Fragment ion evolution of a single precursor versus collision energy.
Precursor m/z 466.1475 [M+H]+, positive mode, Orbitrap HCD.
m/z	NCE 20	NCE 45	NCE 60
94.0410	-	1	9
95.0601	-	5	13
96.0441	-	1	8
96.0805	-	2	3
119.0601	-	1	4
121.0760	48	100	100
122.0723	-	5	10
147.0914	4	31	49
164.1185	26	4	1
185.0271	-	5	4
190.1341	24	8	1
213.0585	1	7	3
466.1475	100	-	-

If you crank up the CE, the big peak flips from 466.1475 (C21H28N3O5S2+) to 121.0760 (C7H9N2+).
- Peak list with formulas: 190.1341 C11H16N3+, 164.1185 C9H14N3+, 147.0914 C9H11N2+, 121.0760 C7H9N2+, 95.0601 C5H7N2+
- Based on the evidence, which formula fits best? C21H27N3O5S2
- Annotation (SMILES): CCOc1ccc(S(=O)(=O)C2CS(=O)(=O)CC2N2CCN(c3ccccn3)CC2)cc1
